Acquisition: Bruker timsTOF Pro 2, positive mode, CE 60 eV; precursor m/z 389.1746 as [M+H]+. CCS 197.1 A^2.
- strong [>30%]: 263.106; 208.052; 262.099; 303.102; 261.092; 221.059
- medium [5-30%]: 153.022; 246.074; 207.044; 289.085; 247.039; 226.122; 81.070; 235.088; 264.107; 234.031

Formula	C20H25ClN4O2
Smiles	O=C(CCC1CCCO1)Nc1ccc(Cl)c(-c2nnc3n2CCCCC3)c1
